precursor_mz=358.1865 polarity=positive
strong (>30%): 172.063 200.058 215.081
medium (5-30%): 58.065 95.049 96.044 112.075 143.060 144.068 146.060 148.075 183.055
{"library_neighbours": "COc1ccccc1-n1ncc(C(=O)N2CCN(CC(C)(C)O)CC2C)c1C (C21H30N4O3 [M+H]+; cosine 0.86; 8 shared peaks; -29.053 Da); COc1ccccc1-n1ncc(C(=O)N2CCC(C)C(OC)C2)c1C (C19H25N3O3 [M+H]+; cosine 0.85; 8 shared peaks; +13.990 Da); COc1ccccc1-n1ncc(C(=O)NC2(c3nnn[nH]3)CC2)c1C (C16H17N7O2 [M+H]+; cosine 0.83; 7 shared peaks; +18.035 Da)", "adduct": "[M+H]+", "neutral_mass": "357.1801", "formula": "C18H23N5O3", "fragments": "215.081 C12H11N2O2+; 183.055 C11H7N2O+; 144.068 C9H8N2+; 112.075 C6H10NO+; 96.044 C5H6NO+", "rdbe": "10", "smiles": "C1CN(CC(N)=O)CCN1C(=O)c1cnn(-c2ccccc2OC)c1C", "instrument": "Orbitrap ID-X", "collision_energy": "NCE 60"}
